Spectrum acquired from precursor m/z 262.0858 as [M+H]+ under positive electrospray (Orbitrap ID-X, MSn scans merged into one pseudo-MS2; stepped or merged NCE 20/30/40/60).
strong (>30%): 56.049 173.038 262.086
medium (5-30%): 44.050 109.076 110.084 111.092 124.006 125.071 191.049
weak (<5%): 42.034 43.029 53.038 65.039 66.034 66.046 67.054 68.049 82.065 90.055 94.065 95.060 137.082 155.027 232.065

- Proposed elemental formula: C9H15N3O4S
- Deduced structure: Cc1nn(C)c(C)c1S(=O)(=O)N(C)CC(=O)O
